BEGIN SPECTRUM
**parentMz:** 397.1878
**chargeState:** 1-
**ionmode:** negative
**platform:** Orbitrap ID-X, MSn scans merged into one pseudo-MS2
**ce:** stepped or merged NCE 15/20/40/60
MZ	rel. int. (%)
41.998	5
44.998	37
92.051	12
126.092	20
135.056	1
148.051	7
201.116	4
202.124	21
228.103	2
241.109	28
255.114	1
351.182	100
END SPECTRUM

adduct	[M+HCOO]-
formula	C20H24N4O2
smiles	O=C(Nc1cc2n(n1)CCC2)c1cccc(NC(=O)C2CCCCC2)c1
